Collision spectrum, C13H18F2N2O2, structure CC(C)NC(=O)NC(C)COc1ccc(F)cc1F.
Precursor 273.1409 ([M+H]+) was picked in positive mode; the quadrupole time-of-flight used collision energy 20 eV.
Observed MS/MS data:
129.015 2
143.118 2
171.062 28
188.089 100
273.140 5
Collision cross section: 161.2
